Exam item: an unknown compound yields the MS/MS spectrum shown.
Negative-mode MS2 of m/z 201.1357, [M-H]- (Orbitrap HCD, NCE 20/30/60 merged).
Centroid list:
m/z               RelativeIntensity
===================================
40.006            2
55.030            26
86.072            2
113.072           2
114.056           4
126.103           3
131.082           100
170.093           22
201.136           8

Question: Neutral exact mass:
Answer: 202.1430
Question: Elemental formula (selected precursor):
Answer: C8H17N4O2-
Question: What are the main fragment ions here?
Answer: 170.093 C7H12N3O2-, 131.082 C5H11N2O2-, 55.030 C2H3N2-
Question: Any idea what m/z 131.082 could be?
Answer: C5H11N2O2-
Question: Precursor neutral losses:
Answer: CH5N (methylamine) to 170.093
Question: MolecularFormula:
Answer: C8H18N4O2
Question: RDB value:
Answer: 2
Question: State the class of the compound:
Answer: Carboxylic acids and derivatives / Amino acids, peptides, and analogues
Question: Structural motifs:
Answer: carboxylic acid; primary amine; guanidine
Question: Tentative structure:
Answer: CN=C(NC)NCCCC(N)C(=O)O
Question: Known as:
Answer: Symmetric dimethylarginine
